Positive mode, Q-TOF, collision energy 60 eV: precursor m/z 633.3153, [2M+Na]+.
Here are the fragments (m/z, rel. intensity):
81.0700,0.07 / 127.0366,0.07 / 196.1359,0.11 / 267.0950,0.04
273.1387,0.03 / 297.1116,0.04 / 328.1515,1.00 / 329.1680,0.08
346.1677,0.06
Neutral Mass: 305.1627
Formula: C17H23NO4
Precursor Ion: C34H46N2NaO8+
Fragments: 328.1515 C17H23NNaO4+, 81.0700 C6H9+
Smiles: COC1CCCC(CC(=O)Nc2ccc(C(=O)O)c(C)c2)C1
Name: 4-[2-(3-methoxycyclohexyl)acetamido]-2-methylbenzoic acid
